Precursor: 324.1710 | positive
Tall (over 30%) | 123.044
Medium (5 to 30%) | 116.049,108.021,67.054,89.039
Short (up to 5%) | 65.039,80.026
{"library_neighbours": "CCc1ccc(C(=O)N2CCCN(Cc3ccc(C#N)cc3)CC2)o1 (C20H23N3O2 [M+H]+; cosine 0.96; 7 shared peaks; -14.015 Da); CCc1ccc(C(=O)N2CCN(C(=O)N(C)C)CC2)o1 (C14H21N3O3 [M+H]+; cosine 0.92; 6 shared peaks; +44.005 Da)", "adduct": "[M+H]+", "neutral_mass": "323.1634", "formula": "C19H21N3O2", "groups": "amide, tertiary amine, nitrile, benzene ring, piperazine, furan", "smiles": "CCc1ccc(C(=O)N2CCN(Cc3ccc(C#N)cc3)CC2)o1", "instrument": "Bruker timsTOF Pro 2", "collision_energy": "60 eV", "ccs": "188.6"}
